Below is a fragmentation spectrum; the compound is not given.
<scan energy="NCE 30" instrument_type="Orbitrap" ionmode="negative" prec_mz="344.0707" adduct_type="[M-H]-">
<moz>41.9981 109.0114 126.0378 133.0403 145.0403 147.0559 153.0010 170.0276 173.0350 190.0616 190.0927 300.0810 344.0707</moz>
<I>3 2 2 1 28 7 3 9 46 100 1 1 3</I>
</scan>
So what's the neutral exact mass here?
345.0783
Fragment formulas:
190.0616 C9H8N3O2-, 173.0350 C9H5N2O2-, 145.0403 C8H5N2O-
If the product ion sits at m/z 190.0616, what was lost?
C7H6O2S
Which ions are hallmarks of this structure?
41.9981 = cyanate
Formula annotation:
C16H15N3O4S
Substructures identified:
carboxylic acid, amide, benzene ring, thiophene, imidazole
Proposed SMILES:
O=C(O)CC(NC(=O)Cn1c(=O)[nH]c2ccccc21)c1cccs1
